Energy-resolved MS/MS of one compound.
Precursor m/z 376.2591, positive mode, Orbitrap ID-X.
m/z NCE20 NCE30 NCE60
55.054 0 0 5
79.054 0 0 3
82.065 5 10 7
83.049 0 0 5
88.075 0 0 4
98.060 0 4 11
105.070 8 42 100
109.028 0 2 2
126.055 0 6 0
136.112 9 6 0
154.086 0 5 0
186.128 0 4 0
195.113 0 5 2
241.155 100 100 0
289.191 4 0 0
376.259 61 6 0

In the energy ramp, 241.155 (C12H21N2O3+) starts as the base peak and 105.070 (C8H9+) ends as it.
Adduct	[M+H]+
Formula	C21H33N3O3
Smiles	CCOC1CC(CNC(=O)N(C)Cc2cccc(C)c2)(N2CCOCC2)C1
